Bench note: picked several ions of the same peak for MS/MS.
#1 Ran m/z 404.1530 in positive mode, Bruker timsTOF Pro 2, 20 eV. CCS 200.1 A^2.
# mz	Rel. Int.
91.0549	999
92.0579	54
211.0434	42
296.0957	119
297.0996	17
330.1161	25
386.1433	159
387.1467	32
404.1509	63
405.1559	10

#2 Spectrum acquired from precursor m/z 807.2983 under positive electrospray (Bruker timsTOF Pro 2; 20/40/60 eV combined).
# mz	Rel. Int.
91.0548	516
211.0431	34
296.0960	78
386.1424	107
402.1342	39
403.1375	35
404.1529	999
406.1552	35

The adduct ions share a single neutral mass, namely 403.1457 from 404.1530 as [M+H]+, 403.1455 from 807.2983 as [2M+H]+.
{"formula": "C21H25NO5S", "fragments": "from the [M+H]+ precursor, 386.1433 C21H24NO4S+, 296.0957 C14H18NO4S+, 211.0434 C10H11O3S+, 91.0549 C7H7+", "smiles": "CC(CN(Cc1ccccc1)C(=O)c1ccc(S(=O)(=O)C(C)C)cc1)C(=O)O", "name": "3-{N-benzyl-1-[4-(propane-2-sulfonyl)phenyl]formamido}-2-methylpropanoic acid"}
